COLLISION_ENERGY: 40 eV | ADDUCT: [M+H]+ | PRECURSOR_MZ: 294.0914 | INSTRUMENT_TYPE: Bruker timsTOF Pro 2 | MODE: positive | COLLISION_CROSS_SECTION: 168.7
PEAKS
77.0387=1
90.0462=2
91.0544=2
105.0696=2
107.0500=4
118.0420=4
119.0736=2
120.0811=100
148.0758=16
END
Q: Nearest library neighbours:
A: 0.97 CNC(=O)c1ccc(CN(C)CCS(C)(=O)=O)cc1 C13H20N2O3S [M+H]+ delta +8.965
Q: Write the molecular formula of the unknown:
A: C13H15N3O3S
Q: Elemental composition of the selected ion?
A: C13H16N3O3S+
Q: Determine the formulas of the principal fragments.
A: 148.0758 C9H10NO+; 120.0811 C8H10N+; 107.0500 C7H7O+
Q: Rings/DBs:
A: 8
Q: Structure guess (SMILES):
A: CNC(=O)c1ccc(Cn2ccnc2S(C)(=O)=O)cc1
